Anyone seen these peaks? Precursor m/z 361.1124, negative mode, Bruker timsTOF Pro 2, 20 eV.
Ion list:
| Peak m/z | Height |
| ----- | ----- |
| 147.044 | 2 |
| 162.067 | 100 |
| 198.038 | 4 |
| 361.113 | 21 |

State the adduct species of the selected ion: [M-H]-. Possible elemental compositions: C17H16F2N4O3 (+1.7 ppm), C13H21F3O8 (+2.3 ppm), C14H20ClF5N2O (+3.4 ppm), C10H13F3N10O2 (+6.0 ppm), C23H14N4O (+8.1 ppm); 107 CHNOPSFCl formulas within 10 ppm. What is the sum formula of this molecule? C17H16F2N4O3. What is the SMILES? Cn1nc(-c2ccco2)cc1NC(=O)NCc1cccc(OC(F)F)c1.
